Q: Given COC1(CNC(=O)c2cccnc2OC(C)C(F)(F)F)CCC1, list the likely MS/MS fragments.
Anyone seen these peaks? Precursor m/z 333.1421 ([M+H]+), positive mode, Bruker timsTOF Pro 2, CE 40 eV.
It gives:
Strong (over 30%) at m/z 218.043 [C9H7F3NO2+],122.024 [C6H4NO2+].
Medium (5 to 30%) at m/z 198.037,94.029 [C5H4NO+].
